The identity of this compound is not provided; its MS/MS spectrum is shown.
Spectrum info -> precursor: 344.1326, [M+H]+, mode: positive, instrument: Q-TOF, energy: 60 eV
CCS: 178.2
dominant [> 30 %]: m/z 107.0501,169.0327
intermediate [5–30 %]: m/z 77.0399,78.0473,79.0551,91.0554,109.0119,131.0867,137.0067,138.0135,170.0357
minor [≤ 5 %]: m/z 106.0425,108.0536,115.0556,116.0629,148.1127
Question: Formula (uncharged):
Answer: C19H21NO3S
Question: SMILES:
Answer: CC1Cc2ccccc2CN1C(=O)Cc1ccccc1S(C)(=O)=O
